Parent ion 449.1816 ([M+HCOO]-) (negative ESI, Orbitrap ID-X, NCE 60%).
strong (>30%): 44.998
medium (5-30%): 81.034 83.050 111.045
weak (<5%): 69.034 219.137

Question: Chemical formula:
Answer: C22H28O7
Question: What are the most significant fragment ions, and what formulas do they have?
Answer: 111.045 C6H7O2-; 83.050 C5H7O-; 81.034 C5H5O-; 69.034 C4H5O-; 44.998 CHO2-
Question: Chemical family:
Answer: Naphthofurans
Question: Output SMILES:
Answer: COC(=O)C=CC=CC(=O)OC1C=C2COC(=O)C2(O)C2(C)CCCC(C)(C)C12
